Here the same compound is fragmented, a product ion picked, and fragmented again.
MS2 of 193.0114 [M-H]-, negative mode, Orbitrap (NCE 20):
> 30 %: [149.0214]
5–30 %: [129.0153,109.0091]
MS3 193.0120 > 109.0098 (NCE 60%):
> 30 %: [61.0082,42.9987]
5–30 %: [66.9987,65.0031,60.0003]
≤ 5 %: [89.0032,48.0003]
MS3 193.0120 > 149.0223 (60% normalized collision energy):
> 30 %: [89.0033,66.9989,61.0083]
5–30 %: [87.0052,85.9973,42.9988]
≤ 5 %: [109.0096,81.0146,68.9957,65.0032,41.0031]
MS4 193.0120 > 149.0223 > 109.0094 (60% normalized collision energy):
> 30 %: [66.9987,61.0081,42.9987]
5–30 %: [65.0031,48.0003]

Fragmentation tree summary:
C7H4F3O3- -(CH2F2O2)-> C6H2FO-
C7H4F3O3- -(CO2)-> C6H4F3O- -(F2H2)-> C6H2FO-
- Elemental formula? C7H5F3O3
- Best-matching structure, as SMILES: Cc1cc(C(=O)O)c(C(F)(F)F)o1
